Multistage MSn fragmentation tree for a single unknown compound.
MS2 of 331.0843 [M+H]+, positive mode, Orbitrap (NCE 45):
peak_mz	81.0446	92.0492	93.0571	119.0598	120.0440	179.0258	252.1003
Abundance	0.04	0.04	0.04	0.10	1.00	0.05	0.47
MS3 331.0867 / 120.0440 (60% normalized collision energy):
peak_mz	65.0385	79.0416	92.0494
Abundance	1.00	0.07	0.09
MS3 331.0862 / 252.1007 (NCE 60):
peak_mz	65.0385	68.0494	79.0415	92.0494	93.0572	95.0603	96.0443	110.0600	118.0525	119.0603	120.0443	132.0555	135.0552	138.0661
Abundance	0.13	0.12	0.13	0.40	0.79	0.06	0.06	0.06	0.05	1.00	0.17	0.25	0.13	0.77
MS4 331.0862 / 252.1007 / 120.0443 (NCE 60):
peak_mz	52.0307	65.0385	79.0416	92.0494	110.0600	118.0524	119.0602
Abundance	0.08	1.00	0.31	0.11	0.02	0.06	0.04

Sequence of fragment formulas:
C15H15N4O3S+, minus CH3O2S gives C14H12N4O+
Question: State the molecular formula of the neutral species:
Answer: C15H14N4O3S
Question: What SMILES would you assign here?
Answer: n1oc(-c2ccc(NS(C)(=O)=O)cc2)nc1Cc1cccnc1
